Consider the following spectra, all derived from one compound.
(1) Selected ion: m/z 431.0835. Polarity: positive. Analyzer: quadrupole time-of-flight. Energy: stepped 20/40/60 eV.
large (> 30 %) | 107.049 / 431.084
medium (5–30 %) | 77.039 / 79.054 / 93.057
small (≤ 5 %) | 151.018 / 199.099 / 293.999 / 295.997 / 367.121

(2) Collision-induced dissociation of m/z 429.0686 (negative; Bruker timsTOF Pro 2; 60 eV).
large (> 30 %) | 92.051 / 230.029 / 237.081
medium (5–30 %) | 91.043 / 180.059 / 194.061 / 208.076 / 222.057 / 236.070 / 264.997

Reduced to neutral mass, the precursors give 430.0762 from 431.0835 as [M+H]+, 430.0759 from 429.0686 as [M-H]-.
Question: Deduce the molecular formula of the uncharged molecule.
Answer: C21H19ClN2O4S
Question: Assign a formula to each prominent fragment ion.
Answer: from the [M+H]+ precursor, 293.999 C13H9ClNO3S+; 107.049 C7H7O+; 93.057 C6H7N+; 79.054 C6H7+; 77.039 C6H5+
Question: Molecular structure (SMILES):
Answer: CN(Cc1cccc(O)c1)C(=O)c1cc(S(=O)(=O)Nc2ccccc2)ccc1Cl
